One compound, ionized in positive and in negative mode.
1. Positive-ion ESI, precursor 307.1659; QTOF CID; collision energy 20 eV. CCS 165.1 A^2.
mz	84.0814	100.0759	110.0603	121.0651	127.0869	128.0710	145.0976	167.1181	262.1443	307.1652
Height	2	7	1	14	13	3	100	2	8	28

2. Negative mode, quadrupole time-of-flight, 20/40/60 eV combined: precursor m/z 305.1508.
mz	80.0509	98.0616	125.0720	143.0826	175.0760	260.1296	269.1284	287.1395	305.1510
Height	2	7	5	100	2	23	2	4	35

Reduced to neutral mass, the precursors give 306.1586 from 307.1659 as [M+H]+, 306.1581 from 305.1508 as [M-H]-.
Formula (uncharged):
C16H22N2O4
Propose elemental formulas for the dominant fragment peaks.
from the [M-H]- precursor, 287.1395 C16H19N2O3-; 260.1296 C15H18NO3-; 143.0826 C6H11N2O2-; 125.0720 C6H9N2O-; 98.0616 C5H8NO-
Best-matching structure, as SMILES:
COc1ccc(CCC(=O)N2CCCC(O)(C(N)=O)C2)cc1
